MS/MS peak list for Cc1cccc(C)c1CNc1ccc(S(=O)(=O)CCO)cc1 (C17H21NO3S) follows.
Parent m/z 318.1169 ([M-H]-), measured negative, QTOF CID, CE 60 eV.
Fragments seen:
strong (>30%): 91.0431 [C6H5N-] 107.0381
medium (5-30%): 155.0048 [C6H5NO2S-]
CCS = 180.8
